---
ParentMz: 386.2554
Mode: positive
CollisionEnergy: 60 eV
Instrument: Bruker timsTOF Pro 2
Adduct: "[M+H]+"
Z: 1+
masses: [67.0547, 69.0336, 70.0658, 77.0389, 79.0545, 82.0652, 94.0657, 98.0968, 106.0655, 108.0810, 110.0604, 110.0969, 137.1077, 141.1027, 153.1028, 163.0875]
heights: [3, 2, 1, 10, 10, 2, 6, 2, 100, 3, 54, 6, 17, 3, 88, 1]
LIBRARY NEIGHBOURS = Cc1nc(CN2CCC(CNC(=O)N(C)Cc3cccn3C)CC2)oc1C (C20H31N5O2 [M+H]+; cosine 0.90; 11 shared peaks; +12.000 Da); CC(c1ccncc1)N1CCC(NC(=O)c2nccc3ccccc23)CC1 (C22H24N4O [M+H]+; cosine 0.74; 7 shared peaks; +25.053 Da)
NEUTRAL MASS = 385.2478
FORMULA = C21H31N5O2
GROUPS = tertiary amine; urea; pyridine; piperidine
SMILES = Cc1ccc(CN(C)C(=O)NCC2CCN(Cc3nc(C)c(C)o3)CC2)nc1
